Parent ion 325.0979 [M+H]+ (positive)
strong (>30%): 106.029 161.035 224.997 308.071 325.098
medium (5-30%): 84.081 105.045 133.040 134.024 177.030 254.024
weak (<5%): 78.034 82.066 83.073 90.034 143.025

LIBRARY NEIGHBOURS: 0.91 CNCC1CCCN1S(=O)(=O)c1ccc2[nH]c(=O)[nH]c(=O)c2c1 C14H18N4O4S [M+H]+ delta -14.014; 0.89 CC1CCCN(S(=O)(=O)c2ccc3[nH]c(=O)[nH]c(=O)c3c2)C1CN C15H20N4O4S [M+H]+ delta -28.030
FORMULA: C13H16N4O4S
SMILES: NCC1CCCN1S(=O)(=O)c1ccc2[nH]c(=O)[nH]c(=O)c2c1
NAME: 6-{[2-(aminomethyl)pyrrolidin-1-yl]sulfonyl}-1,2,3,4-tetrahydroquinazoline-2,4-dione
INSTRUMENT: Bruker timsTOF Pro 2
COLLISION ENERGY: 20/40/60 eV combined
